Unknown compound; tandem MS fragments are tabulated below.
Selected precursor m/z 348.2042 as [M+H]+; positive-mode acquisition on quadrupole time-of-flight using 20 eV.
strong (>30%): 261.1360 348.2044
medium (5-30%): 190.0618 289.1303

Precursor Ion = C17H26N5O3+
Fragments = 289.1303 C14H17N4O3+; 261.1360 C13H17N4O2+; 190.0618 C9H8N3O2+
Formula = C17H25N5O3
Name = (2S)-N-ethyl-N,3-dimethyl-2-{[4-methyl-2-(1-methyl-1H-pyrazol-4-yl)-1,3-oxazol-5-yl]formamido}butanamide
Smiles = CCN(C)C(=O)C(NC(=O)c1oc(-c2cnn(C)c2)nc1C)C(C)C
